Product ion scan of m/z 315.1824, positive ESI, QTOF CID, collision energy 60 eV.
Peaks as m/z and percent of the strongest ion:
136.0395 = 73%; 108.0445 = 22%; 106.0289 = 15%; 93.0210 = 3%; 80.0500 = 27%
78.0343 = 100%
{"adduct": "[M+H]+", "neutral_mass": "314.1743", "precursor_ion": "C17H23N4O2+", "fragments": "136.0395 C7H6NO2+; 80.0500 C5H6N+; 78.0343 C5H4N+", "formula": "C17H22N4O2", "rdbe": "9", "groups": "amide, methoxy, pyridine, piperidine, pyrazole", "smiles": "CCn1cc(C2CCN(C(=O)c3cccnc3OC)CC2)cn1"}
